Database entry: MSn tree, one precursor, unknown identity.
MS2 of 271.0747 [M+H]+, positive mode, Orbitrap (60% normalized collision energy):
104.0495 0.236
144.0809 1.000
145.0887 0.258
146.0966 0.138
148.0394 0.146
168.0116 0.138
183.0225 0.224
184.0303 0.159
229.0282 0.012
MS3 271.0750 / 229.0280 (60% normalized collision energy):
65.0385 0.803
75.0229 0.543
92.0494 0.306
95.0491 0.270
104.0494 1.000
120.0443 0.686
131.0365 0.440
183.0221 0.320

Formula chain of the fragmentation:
C11H15N2O4S+, minus C3H6 gives C8H9N2O4S+
Question: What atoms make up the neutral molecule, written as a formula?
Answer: C11H14N2O4S
Question: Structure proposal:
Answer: c1c(S(N)(=O)=O)ccc(N(C)CC=C)c1C(=O)O
